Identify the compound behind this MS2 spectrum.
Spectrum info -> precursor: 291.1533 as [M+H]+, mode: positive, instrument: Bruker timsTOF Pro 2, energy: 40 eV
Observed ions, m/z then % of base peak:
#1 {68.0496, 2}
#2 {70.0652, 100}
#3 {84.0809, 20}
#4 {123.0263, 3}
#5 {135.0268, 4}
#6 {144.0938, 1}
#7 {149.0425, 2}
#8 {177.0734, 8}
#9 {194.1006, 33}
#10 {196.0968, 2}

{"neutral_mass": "290.1453", "precursor_ion": "C16H23N2OS+", "fragments": "194.1006 C11H16NS+; 177.0734 C11H13S+; 135.0268 C8H7S+; 84.0809 C5H10N+; 70.0652 C4H8N+", "diagnostic_ions": "70.0652 = pyrrolinium (proline/pyrrolidine immonium)", "formula": "C16H22N2OS", "rdbe": "7", "groups": "amide, secondary amine, thioether, benzene ring, pyrrolidine", "smiles": "O=C(C1CCCN1)N1CCC(CSc2ccccc2)C1"}
